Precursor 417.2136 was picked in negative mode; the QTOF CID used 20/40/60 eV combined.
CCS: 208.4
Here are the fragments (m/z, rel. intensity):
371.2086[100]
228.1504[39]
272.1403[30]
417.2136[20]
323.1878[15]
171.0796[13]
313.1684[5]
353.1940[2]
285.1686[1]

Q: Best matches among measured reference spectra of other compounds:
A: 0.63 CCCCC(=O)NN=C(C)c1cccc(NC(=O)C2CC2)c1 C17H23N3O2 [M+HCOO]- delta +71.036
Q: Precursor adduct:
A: [M+HCOO]-
Q: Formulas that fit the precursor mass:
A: C14H29N8O2P (+0.8 ppm), C20H28N4O3 (-2.0 ppm), C13H34ClN6O2P (-4.1 ppm), C17H35ClF2N2S (-6.3 ppm), C14H34FN4O2PS (+8.0 ppm); 51 CHNOPSFCl formulas within 10 ppm
Q: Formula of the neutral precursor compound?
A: C20H28N4O3
Q: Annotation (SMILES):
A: Cc1nn(C(C)(C)C)c2nc(C3CC3)cc(C(=O)N3CC(O)CC3CO)c12
